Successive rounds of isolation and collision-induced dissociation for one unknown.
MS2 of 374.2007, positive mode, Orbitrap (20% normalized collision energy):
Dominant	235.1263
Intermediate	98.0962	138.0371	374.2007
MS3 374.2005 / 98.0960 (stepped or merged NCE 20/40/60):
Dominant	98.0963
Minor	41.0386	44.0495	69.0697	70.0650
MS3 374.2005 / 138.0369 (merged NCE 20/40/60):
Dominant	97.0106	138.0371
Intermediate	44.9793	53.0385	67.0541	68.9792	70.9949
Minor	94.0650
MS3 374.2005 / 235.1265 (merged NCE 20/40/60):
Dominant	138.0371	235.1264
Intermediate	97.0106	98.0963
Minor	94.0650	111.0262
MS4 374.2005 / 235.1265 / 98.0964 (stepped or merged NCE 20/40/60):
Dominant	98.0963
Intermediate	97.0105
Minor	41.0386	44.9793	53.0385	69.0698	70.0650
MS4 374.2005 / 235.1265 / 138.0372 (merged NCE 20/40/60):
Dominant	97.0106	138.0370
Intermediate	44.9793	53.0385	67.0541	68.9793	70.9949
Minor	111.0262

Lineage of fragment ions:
C19H28N5OS+, minus C13H16N4OS gives C6H12N+
C19H28N5OS+, minus C12H20N4O gives C7H8NS+
C19H28N5OS+, minus C6H9N3O gives C13H19N2S+, minus C7H7NS gives C6H12N+
C19H28N5OS+, minus C6H9N3O gives C13H19N2S+, minus C6H11N gives C7H8NS+
adduct	[M+H]+
formula	C19H27N5OS
smiles	COc1nccnc1N(C)CC1CCN(Cc2nc3c(s2)CCC3)CC1
